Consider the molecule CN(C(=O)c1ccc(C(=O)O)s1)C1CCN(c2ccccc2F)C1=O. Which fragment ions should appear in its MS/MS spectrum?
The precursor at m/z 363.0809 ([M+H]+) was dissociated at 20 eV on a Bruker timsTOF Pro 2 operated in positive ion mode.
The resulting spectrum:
363.0811[94] C17H16FN2O4S+
235.0883[3] C12H12FN2O2+
212.0379[6] C9H10NO3S+
209.1093[4] C11H14FN2O+
207.0935[20] C11H12FN2O+
154.9800[100] C6H3O3S+
150.0716[4] C9H9FN+
124.0563[22] C7H7FN+
110.9906[9]
